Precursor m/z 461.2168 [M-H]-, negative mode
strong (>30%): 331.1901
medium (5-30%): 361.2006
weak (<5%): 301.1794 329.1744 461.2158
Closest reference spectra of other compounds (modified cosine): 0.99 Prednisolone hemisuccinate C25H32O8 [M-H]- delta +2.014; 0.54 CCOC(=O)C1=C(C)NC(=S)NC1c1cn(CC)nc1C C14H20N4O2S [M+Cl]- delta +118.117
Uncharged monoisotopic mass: 462.2254
Possible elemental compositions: C20H41Cl2FN2O2S (-2.0 ppm), C20H36FN4O3PS (+2.4 ppm), C25H34O8 (-2.8 ppm), C21H31ClN8O2 (-3.8 ppm), C26H38O3S2 (-4.7 ppm); 91 CHNOPSFCl formulas within 5 ppm
What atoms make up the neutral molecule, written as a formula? C25H34O8
Assign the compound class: Lipids and lipid-like molecules > Steroids and steroid derivatives > Pregnane steroids
State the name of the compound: hydrocortisone hemisuccinate
Structure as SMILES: CC12CCC(=O)C=C1CCC1C2C(O)CC2(C)C1CCC2(O)C(=O)COC(=O)CCC(=O)O
Instrument: Orbitrap ID-X
Collision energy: NCE 15
